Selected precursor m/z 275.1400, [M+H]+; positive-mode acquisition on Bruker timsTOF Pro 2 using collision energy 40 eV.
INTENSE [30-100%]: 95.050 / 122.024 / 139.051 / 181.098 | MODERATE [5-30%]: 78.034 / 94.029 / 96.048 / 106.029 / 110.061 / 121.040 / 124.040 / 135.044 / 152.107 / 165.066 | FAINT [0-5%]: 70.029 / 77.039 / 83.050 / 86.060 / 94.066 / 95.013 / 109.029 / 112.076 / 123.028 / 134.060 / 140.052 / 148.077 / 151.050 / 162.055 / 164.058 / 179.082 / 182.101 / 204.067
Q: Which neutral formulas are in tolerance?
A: C12H19FN2O4 (-0.6 ppm), C15H18N2O3 (+3.6 ppm), C9H20F2N2O5 (-4.8 ppm), C13H15FN6 (-5.5 ppm); 20 CHNOPSFCl formulas within 10 ppm
Q: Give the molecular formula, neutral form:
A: C15H18N2O3
Q: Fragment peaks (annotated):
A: 139.051 C6H7N2O2+, 122.024 C6H4NO2+, 95.050 C6H7O+
Q: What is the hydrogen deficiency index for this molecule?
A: 8
Q: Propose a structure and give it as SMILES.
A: Cc1ccc(CN(C(=O)c2ccc(O)nc2)C(C)C)o1
